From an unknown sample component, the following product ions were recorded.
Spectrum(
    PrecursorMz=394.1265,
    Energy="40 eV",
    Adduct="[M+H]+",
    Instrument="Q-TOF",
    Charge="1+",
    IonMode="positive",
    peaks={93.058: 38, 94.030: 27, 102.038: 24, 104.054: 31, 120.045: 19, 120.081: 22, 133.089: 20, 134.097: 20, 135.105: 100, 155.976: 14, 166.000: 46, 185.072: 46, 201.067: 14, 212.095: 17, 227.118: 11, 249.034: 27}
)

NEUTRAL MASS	393.1181
FRAGMENTS	249.034 C11H9N2O3S+, 185.072 C11H9N2O+, 166.000 C4H8NO2S2+, 135.105 C9H13N+, 104.054 C4H10NS+, 102.038 C4H8NS+, 94.030 C5H4NO+, 93.058 C6H7N+
FORMULA	C18H23N3O3S2
GROUPS	amide; sulfonamide; thioether; benzene ring
SMILES	CC(C)c1ccccc1NC(=O)c1cc(S(=O)(=O)N2CCSCC2)c[nH]1
NAME	N-[2-(propan-2-yl)phenyl]-4-(thiomorpholine-4-sulfonyl)-1H-pyrrole-2-carboxamide
